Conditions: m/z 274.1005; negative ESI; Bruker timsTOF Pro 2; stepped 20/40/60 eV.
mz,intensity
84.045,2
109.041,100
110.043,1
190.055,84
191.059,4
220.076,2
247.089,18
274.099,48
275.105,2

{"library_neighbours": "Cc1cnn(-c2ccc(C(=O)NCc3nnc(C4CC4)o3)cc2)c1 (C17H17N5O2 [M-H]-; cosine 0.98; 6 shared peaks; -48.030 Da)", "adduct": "[M-H]-", "candidate_formulas": "C15H18NO2P (+0.9 ppm), C6H16ClF2N7O (+1.8 ppm), C14H14FN3O2 (+2.8 ppm), C8H16F3N3O4 (-5.5 ppm); 22 CHNOPSFCl formulas within 10 ppm", "formula": "C14H14FN3O2", "fragments": "247.089 C13H12FN2O2-; 109.041 C5H5N2O-", "neutral_losses": "CHN (hydrogen cyanide) to 247.089", "smiles": "Cc1cc(F)cc(C(=O)NCc2nnc(C3CC3)o2)c1"}
